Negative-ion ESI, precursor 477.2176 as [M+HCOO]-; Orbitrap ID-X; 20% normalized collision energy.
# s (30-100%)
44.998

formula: C22H32N4O3S
name: 4-({3,5-DIMETHYL-4-[(4-METHYLPIPERIDIN-1-YL)SULFONYL]-1H-PYRAZOL-1-YL}METHYL)-N-(PROPAN-2-YL)BENZAMIDE
smiles: c1(C(=O)NC(C)C)ccc(Cn2nc(C)c(S(=O)(=O)N3CCC(C)CC3)c2C)cc1
